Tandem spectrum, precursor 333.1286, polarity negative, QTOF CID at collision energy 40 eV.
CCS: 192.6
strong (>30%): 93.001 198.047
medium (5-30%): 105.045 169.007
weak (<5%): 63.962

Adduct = [M-H]-
Formula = C17H22N2O3S
Fragments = 198.047 C8H10N2O2S-; 169.007 C6H5N2O2S-; 105.045 C6H5N2-; 93.001 C2H5O2S-
Smiles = CCS(=O)(=O)Nc1ccc(NCc2ccc(C)c(OC)c2)cc1
Name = N-(4-{[(3-methoxy-4-methylphenyl)methyl]amino}phenyl)ethane-1-sulfonamide
